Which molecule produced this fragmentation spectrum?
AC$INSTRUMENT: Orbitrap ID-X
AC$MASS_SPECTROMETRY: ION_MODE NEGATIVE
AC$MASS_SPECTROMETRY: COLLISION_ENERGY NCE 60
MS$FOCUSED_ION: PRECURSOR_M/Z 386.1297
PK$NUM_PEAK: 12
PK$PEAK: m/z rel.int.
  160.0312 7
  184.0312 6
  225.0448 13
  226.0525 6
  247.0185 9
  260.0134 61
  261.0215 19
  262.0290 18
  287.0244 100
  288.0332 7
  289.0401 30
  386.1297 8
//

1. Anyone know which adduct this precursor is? [M-H]-
2. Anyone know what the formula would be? C18H19ClFN7
3. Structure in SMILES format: CN1CCC(Nc2ncc3ncnc(Nc4ccc(F)c(Cl)c4)c3n2)CC1
4. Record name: Falnidamol
